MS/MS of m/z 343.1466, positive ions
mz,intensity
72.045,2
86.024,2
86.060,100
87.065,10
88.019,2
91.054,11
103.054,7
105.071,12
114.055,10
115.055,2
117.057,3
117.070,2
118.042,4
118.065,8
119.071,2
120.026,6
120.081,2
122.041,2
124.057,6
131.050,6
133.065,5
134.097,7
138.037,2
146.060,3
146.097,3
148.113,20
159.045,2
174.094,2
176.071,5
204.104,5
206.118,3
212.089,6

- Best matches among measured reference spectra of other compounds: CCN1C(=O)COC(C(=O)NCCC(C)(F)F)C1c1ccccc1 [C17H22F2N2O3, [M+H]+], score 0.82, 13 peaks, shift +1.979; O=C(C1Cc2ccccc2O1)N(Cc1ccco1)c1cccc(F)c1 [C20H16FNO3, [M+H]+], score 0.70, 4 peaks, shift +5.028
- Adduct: [M+H]+
- Formula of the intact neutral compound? C16H20F2N2O4
- Product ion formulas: 148.113 C10H14N+, 134.097 C9H12N+, 124.057 C4H8F2NO+, 118.065 C8H8N+, 114.055 C5H8NO2+, 103.054 C8H7+, 91.054 C7H7+, 86.060 C4H8NO+
- Diagnostic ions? 91.054 = benzyl/tropylium
- What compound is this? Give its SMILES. CCN1C(=O)COC(C(=O)NCC(F)(F)CO)C1c1ccccc1
- Instrument: Bruker timsTOF Pro 2
- CE: 40 eV
- CCS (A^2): 175.2
